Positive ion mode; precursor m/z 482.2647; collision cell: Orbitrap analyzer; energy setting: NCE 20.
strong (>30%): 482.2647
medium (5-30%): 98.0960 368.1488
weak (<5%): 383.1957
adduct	[M+H]+
neutral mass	481.2577
formula	C27H35N3O5
smiles	CCC(=O)N1CCOc2c(cc(-c3cc(OC)cc(OC)c3)cc2C(=O)NC2CCCN(C)C2)C1
